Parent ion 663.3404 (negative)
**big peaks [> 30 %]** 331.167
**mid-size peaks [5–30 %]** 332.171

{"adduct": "[2M-H]-", "formula": "C18H24N2O4", "fragments": "331.167 C18H23N2O4-", "instrument": "Bruker timsTOF Pro 2", "collision_energy": "20 eV", "ccs": "263.1"}
